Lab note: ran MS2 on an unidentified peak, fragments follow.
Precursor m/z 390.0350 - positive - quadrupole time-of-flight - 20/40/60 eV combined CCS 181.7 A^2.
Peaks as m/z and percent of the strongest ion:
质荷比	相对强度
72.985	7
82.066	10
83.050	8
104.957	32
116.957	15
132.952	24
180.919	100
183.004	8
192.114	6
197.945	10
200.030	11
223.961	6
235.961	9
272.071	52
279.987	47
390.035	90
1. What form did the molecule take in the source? [M+H]+
2. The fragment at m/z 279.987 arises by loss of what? C5H6N2O
3. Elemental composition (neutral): C14H16ClN3O4S2
4. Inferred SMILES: C1(c2noc(C3CCC(CNS(=O)(=O)c4ccc(Cl)s4)O3)n2)CC1
